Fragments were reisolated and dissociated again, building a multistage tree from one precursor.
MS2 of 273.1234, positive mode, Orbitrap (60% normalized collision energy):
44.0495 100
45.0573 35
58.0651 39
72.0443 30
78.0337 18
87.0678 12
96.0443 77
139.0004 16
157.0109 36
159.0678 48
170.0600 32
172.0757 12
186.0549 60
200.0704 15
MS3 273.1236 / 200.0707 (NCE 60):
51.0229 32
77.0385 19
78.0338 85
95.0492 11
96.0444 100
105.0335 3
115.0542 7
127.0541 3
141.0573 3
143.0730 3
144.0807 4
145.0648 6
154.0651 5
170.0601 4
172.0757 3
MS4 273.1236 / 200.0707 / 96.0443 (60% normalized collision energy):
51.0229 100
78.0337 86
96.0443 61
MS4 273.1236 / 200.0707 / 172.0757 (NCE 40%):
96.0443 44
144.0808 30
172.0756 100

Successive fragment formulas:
C15H17N2O3+, minus C3H7NO gives C12H10NO2+, minus C7H4O gives C5H6NO+
C15H17N2O3+, minus C3H7NO gives C12H10NO2+, minus CO gives C11H10NO+
What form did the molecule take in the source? [M+H]+. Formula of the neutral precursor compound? C15H16N2O3. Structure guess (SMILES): C(Oc1ccc(Oc2ccccn2)cc1)C(=O)N(C)C.
